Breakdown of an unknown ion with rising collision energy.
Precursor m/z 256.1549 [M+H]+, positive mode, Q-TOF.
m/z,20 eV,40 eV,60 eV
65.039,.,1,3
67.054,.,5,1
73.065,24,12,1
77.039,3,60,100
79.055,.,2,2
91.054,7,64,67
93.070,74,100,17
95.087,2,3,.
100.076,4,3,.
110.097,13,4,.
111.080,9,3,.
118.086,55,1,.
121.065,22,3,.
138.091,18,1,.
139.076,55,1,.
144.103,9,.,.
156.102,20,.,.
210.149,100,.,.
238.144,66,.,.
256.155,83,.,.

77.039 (C6H5+) becomes the base peak at high energy, while 210.149 (C12H20NO2+) holds that role at low energy.
Annotate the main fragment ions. 238.144 C13H20NO3+; 210.149 C12H20NO2+; 156.102 C8H14NO2+; 139.076 C8H11O2+; 138.091 C8H12NO+; 121.065 C8H9O+; 118.086 C5H12NO2+; 110.097 C7H12N+. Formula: C13H21NO4. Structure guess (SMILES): CC(C)(CO)C(=O)NC1CC2CC(C(=O)O)CC21.
